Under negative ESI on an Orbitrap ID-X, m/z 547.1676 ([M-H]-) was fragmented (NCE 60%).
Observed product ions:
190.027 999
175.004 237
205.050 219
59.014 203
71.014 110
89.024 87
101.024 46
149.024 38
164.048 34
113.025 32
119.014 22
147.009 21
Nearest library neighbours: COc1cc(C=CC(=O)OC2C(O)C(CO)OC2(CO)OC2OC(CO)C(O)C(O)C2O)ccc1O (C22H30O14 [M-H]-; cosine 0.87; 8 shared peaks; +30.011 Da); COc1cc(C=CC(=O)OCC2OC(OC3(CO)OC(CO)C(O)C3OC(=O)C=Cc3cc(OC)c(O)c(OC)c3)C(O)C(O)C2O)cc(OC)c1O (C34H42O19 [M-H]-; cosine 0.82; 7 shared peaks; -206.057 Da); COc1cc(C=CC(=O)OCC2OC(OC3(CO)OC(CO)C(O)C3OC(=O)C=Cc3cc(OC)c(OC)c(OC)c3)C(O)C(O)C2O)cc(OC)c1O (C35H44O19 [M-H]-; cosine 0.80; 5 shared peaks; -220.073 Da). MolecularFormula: C23H32O15. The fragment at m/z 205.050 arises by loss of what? C12H22O11. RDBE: 8. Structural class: Phenylpropanoids and polyketides > Cinnamic acids and derivatives > Hydroxycinnamic acids and derivatives. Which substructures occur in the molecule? ester; phenol; alcohol; methoxy; glycoside; benzene ring. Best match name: Sibiricose A6. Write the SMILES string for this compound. COc1cc(C=CC(=O)OC2C(O)C(CO)OC2(CO)OC2OC(CO)C(O)C(O)C2O)cc(OC)c1O.
